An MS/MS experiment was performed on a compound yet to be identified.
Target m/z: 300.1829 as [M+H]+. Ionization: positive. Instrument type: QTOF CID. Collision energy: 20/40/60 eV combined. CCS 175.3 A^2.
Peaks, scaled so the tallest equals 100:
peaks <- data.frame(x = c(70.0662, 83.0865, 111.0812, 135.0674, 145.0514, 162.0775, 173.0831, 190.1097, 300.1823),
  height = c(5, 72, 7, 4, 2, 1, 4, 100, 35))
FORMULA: C16H21N5O
SMILES: N#Cc1nccnc1NC1CCN(C(=O)C2CCCCC2)C1
